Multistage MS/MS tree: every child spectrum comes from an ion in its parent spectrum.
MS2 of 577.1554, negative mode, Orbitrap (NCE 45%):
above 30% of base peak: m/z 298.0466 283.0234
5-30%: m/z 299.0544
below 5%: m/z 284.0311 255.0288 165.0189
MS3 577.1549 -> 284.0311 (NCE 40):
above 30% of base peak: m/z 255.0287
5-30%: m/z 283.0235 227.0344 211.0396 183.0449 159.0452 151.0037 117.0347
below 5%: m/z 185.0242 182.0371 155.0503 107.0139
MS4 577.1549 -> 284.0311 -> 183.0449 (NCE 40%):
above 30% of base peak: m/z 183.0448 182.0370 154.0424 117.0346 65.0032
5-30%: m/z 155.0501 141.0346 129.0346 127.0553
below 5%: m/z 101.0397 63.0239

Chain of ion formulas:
C27H29O14- -(C12H21O8)-> C15H8O6-
Ion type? [M-H]-. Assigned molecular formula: C27H30O14. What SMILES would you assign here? COc1cc(O)c2c(=O)c(OC3OC(CO)C(O)C3OC3OC(C)C(O)C(O)C3O)c(-c3ccc(O)cc3)oc2c1.
